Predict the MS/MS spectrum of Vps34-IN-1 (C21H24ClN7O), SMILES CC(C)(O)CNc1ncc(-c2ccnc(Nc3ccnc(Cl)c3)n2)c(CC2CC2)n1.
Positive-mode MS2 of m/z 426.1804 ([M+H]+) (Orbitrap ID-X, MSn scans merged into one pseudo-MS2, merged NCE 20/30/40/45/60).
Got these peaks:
55.054 64
129.021 11
154.017 11
159.092 18
180.033 11
184.087 16
199.098 12
255.161 21
324.077 12
354.124 10
408.171 100
426.182 87
